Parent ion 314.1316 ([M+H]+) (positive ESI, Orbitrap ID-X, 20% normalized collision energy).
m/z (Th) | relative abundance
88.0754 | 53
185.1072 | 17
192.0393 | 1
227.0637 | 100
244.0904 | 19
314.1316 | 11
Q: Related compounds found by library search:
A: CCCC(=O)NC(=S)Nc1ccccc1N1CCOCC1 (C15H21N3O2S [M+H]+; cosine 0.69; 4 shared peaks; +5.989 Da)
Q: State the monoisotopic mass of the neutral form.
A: 313.1249
Q: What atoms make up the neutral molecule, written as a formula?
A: C17H19N3OS
Q: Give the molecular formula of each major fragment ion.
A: 244.0904 C13H14N3S+; 227.0637 C13H11N2S+; 88.0754 C4H10NO+
Q: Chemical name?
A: N-(4-anilinophenyl)-N'-isobutyrylthiourea
Q: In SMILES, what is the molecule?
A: c1(Nc2ccccc2)ccc(NC(=S)NC(=O)C(C)C)cc1
